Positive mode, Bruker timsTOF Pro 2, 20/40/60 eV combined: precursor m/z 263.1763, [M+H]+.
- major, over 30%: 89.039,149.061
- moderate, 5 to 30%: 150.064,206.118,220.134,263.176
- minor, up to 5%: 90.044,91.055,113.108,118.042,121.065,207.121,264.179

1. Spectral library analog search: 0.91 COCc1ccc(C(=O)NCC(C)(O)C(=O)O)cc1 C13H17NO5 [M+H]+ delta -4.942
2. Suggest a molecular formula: C15H22N2O2
3. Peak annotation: 220.134 C13H18NO2+; 206.118 C12H16NO2+; 149.061 C9H9O2+; 121.065 C8H9O+; 89.039 C7H5+
4. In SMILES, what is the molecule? COCc1ccc(C(=O)N2CCCN(C)CC2)cc1
5. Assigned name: 1-[4-(methoxymethyl)benzoyl]-4-methyl-1,4-diazepane
